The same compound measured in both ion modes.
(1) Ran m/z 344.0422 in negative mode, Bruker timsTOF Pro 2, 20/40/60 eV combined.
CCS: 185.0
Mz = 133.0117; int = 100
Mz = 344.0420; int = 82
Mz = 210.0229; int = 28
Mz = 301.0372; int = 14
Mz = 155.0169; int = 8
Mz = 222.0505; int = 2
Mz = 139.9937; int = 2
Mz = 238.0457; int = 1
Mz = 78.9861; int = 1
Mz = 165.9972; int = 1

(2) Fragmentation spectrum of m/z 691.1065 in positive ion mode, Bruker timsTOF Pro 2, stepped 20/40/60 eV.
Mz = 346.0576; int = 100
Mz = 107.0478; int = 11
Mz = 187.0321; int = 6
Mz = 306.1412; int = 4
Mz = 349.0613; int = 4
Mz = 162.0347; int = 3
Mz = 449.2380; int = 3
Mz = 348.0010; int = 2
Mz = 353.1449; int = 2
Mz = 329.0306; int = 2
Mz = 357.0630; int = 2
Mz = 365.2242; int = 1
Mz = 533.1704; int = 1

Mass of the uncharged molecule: 345.0495 from 344.0422 as [M-H]-, 345.0496 from 691.1065 as [2M+H]+.
Proposed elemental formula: C17H15NO3S2
Product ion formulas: from the [2M+H]+ precursor, 346.0576 C17H16NO3S2+
Best-matching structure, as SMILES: CS(=O)(=O)c1ccc(CNC(=O)c2csc3ccccc23)cc1
